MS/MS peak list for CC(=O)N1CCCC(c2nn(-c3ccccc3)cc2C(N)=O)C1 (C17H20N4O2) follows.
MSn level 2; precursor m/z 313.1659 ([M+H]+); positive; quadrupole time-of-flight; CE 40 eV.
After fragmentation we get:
Abundant, 30-100% | 209.108 [C14H13N2+], 254.129 [C15H16N3O+]
Less abundant, 5-30% | 197.108 [C13H13N2+], 225.104 [C14H13N2O+], 226.101, 226.134 [C14H16N3+], 236.119 [C15H14N3+]
Low abundance, 0-5% | 185.072 [C11H9N2O+], 198.104 [C12H12N3+], 199.087 [C12H11N2O+], 211.086 [C13H11N2O+], 237.113 [C14H13N4+]
